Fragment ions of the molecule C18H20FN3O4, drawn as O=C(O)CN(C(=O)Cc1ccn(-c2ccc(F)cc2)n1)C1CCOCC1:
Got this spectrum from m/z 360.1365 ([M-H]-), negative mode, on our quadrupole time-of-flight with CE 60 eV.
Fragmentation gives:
158.0824 100 C7H12NO3-
161.0497 13
134.0392 5
CCS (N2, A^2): 199.8
